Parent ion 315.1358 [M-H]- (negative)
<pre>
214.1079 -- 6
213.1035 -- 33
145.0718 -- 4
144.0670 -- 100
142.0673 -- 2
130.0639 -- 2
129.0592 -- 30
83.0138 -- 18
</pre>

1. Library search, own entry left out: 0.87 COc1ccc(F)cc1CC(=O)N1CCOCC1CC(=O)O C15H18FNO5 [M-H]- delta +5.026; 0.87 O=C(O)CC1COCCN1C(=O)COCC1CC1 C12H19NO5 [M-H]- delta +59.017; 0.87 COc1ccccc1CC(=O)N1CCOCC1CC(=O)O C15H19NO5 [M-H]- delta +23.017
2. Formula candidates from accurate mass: C10H26ClN4O3P (-0.1 ppm), C17H20N2O4 (+2.4 ppm), C14H27ClF2OS (-2.7 ppm), C13H24F3O3P (+4.9 ppm); 46 CHNOPSFCl formulas within 10 ppm
3. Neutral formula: C17H20N2O4
4. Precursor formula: C17H19N2O4-
5. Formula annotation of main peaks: 213.1035 C13H13N2O-; 144.0670 C6H10NO3-; 129.0592 C9H7N-
6. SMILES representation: O=C(O)CC1COCCN1C(=O)CCc1ccc2[nH]ccc2c1
7. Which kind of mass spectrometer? Bruker timsTOF Pro 2
8. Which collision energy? 40 eV
9. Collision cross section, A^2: 171.7
